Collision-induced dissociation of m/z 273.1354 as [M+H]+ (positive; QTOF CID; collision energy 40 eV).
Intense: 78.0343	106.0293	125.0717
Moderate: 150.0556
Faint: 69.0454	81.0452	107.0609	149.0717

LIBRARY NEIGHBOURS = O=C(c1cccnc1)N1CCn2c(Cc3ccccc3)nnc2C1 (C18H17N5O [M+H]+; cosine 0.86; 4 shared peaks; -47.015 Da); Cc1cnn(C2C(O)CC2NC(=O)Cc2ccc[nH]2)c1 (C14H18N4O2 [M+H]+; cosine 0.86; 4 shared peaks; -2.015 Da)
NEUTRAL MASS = 272.1273
FORMULA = C14H16N4O2
FRAGMENTS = 150.0556 C8H8NO2+; 149.0717 C8H9N2O+; 125.0717 C6H9N2O+; 106.0293 C6H4NO+; 78.0343 C5H4N+
SMILES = O=C(c1cccnc1)N1CCOC(Cn2cccn2)C1
